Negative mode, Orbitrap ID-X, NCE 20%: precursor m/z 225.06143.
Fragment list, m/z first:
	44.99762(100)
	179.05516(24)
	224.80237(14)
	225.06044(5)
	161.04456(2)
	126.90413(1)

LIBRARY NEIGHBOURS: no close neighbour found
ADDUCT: [M+HCOO]-
FORMULA: C6H12O6
CLASS: Organic oxygen compounds > Organooxygen compounds > Alcohols and polyols
NP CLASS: Carbohydrates > Polyols
NAME: inositol
SMILES: OC1C(O)C(O)C(O)C(O)C1O
REPORTED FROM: Glycine max, Pisum sativum, Phaseolus vulgaris and others
